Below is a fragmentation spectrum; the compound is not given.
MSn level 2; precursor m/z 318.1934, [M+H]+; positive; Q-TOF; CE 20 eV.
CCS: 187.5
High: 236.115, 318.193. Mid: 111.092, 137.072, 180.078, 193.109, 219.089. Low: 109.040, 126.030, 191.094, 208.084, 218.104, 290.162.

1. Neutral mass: 317.1852
2. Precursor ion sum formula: C16H24N5O2+
3. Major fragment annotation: 236.115 C10H14N5O2+; 219.089 C10H11N4O2+; 193.109 C9H13N4O+; 180.078 C8H10N3O2+; 111.092 C6H11N2+
4. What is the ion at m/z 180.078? C8H10N3O2+
5. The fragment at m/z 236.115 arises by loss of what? C6H10
6. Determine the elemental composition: C16H23N5O2
7. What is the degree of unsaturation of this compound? 8
8. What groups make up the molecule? amide, pyrazole
9. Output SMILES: CCn1nc(C)cc1-c1nc(CC(=O)NC2CCCCC2)no1
